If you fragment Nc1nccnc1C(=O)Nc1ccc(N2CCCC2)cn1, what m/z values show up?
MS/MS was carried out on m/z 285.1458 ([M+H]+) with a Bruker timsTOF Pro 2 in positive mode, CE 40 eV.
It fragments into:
peaks = [
    (164.119, 100),
    (147.092, 64),
    (94.040, 35),
    (163.111, 22),
    (162.103, 16),
    (190.098, 13),
    (267.136, 11),
    (120.081, 9)
]
Collision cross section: 165.4
